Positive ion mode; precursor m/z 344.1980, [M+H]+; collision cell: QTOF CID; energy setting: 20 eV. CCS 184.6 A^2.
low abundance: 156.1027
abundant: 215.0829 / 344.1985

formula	C19H25N3O3
precursor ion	C19H26N3O3+
groups	amide; methoxy; benzene ring; piperidine; pyrazole
smiles	COc1ccccc1-n1ncc(C(=O)N2CCC(C)C(OC)C2)c1C
